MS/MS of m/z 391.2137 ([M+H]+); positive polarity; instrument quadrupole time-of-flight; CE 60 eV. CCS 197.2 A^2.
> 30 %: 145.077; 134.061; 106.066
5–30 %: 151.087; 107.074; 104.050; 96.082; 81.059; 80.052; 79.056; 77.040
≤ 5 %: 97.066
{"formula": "C23H26N4O2", "rdbe": "13", "smiles": "Cc1cncc(CC(=O)NC2CC(Cn3ccnc3-c3ccccc3)CC2O)c1"}
